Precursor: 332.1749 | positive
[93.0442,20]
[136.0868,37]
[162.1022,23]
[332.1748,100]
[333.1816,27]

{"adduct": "[M]+", "formula": "C19H20N6", "fragments": "162.1022 C9H12N3+, 136.0868 C7H10N3+, 93.0442 C5H5N2+", "rdbe": "13", "smiles": "Cc1nccc(N2CCN(c3cc(-c4ccccc4)ncn3)CC2)n1", "instrument": "Orbitrap ID-X", "collision_energy": "merged NCE 20/30/60"}
